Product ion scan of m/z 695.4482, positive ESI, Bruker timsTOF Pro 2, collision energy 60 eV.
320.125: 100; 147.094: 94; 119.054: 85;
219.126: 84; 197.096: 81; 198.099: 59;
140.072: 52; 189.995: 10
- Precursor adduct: [2M+H]+
- Proposed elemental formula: C19H29N3O3
- Which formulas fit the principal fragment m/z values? 147.094 C9H11N2+; 140.072 C7H10NO2+
- Enter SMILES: C=C(C)C(C)(C)C(=O)N1CC2C(C1)C2NC(=O)CC(=O)NCC1CC1
